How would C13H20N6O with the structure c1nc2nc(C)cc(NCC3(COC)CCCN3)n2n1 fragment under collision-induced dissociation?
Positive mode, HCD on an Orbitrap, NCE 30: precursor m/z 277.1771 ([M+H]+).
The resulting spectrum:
above 30% of base peak:
96.0806 [C6H10N+] 150.0773 [C6H8N5+]
5-30%:
44.0494 [C2H6N+] 98.0963 [C6H12N+] 128.1068 [C7H14NO+] 277.1772 [C13H21N6O+]
below 5%:
193.1334 245.1510 [C12H17N6+]
